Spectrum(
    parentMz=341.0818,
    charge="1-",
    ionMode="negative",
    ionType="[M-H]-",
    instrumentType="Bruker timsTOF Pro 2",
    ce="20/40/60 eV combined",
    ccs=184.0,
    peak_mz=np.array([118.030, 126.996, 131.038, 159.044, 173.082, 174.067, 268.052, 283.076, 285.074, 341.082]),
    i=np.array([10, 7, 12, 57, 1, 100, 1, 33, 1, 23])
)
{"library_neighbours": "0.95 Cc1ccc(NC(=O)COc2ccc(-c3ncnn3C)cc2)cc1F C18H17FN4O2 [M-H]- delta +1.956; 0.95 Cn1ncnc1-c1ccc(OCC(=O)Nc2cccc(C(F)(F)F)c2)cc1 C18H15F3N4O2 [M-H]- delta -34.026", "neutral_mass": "342.0884", "formula": "C17H15ClN4O2", "groups": "amide; benzene ring; aryl chloride", "name": "N-(3-chlorophenyl)-2-[4-(1-methyl-1H-1,2,4-triazol-5-yl)phenoxy]acetamide", "smiles": "Cn1ncnc1-c1ccc(OCC(=O)Nc2cccc(Cl)c2)cc1"}
